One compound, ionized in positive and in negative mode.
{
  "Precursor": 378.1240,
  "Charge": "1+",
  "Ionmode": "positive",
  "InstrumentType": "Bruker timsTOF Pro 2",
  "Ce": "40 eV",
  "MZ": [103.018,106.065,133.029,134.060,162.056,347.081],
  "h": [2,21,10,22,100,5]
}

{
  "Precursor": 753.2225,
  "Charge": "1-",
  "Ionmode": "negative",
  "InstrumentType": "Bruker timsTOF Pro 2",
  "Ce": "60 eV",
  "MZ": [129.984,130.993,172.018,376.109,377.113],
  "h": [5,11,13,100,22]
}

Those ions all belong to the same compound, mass 377.1167 from 378.1240 as [M+H]+; 377.1149 from 753.2225 as [2M-H]-.
Neutral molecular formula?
C16H19N5O4S
Annotated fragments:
from the [M+H]+ precursor, 347.081 C15H15N4O4S+, 162.056 C9H8NO2+, 134.060 C8H8NO+, 133.029 C8H5O2+, 106.065 C7H8N+
Suggested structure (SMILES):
CNC(=O)c1cccc(C(=O)N2CCN(S(=O)(=O)c3cc[nH]n3)CC2)c1
